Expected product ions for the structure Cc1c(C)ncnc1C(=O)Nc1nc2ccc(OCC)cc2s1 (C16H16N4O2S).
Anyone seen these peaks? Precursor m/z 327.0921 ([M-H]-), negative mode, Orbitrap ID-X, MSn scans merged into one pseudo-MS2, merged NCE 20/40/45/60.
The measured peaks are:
No. peak_mz RelativeIntensity
1 327.092 70
2 298.053 100
3 254.039 61
4 192.023 31
5 190.992 31
6 164.005 23
7 162.997 29
8 135.986 23
